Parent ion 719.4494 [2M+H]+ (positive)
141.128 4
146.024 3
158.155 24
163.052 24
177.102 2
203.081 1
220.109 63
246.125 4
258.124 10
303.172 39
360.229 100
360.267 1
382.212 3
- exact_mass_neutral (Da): 359.2209
- What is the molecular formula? C20H29N3O3
- Canonical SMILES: CC(C)CC1CC(NC(=O)Nc2cccc(C(=O)NC3CC3)c2)CCO1
- Instrument: Bruker timsTOF Pro 2
- Energy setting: 40 eV
- CCS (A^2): 273.5
